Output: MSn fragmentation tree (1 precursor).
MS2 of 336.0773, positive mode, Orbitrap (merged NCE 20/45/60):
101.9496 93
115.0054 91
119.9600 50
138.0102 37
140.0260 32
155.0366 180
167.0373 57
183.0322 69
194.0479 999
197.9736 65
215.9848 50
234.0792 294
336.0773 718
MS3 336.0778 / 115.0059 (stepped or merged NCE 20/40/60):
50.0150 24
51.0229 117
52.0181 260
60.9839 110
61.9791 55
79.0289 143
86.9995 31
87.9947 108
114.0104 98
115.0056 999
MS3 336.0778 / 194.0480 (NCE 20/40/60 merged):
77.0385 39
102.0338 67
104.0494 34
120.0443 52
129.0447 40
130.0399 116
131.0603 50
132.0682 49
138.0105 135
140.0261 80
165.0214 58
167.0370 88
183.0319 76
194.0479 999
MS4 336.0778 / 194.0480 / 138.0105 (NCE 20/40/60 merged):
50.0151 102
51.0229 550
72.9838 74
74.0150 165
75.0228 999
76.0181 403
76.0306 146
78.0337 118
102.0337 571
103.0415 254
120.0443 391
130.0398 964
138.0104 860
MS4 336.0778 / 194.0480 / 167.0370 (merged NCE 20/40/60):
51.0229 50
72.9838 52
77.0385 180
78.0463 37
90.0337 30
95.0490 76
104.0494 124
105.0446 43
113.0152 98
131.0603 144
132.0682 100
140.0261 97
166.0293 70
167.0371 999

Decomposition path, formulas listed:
C15H16Cl2N5+, minus C11H12ClN3 gives C4H4ClN2+
C15H16Cl2N5+, minus C6H7ClN2 gives C9H9ClN3+, minus C2H4N2 gives C7H5ClN+
C15H16Cl2N5+, minus C6H7ClN2 gives C9H9ClN3+, minus CHN gives C8H8ClN2+
Question: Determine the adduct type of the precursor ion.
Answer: [M+H]+
Question: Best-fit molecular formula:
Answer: C15H15Cl2N5
Question: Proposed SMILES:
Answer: Cc1nc(N2CC(Cn3cc(Cl)cn3)C2)c(C#N)c(C)c1Cl
